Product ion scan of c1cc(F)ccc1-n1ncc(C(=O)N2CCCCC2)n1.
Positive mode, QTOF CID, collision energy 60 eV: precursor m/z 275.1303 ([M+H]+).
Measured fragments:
# s (30-100%)
107.0299; 83.0294; 135.0361; 134.0408; 95.0298 [C6H4F+]; 108.0270
# m (5-30%)
190.0420 [C9H5FN3O+]; 75.0232 [C6H3+]
# w (0-5%)
81.0138; 74.0150; 114.0350
Collision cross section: 161.8
